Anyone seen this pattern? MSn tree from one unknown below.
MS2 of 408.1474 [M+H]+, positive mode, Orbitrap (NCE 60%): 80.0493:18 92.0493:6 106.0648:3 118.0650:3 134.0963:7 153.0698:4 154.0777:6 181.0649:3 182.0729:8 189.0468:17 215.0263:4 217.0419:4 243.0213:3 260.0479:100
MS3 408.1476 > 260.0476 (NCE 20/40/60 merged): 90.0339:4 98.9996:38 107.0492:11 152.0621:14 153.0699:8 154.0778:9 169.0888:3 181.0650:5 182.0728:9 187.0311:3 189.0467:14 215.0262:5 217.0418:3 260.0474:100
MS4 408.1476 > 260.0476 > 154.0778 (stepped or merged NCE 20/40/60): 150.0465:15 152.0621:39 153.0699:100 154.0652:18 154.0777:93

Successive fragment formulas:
C23H23ClN3O2+ -(C9H12N2)-> C14H11ClNO2+
formula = C23H22ClN3O2
smiles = c1(Cl)cc(C(N)=O)ccc1Oc1ccc(CN2CCCC2c2cccnc2)cc1
